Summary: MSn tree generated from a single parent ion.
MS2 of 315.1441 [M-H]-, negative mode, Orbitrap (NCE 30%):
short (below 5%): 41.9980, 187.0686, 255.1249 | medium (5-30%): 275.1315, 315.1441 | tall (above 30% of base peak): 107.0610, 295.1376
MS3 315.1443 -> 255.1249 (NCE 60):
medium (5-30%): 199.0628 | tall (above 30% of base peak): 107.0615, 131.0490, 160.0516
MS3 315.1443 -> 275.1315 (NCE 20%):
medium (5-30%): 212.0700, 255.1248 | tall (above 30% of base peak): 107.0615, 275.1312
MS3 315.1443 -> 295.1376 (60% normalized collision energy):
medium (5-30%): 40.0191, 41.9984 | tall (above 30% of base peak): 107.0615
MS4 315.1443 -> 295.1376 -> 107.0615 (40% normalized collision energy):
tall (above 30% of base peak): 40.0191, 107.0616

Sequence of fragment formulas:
C14H18F3N4O- -(F3H3)-> C14H15N4O-
C14H18F3N4O- -(F2H2)-> C14H16FN4O-
C14H18F3N4O- -(FH)-> C14H17F2N4O- -(C8H10F2N2O)-> C6H7N2-
Neutral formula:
C14H19F3N4O
Deduced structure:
Cc1ncc(C(=O)NC2CCCN(CC(F)(F)F)C2)c(C)n1
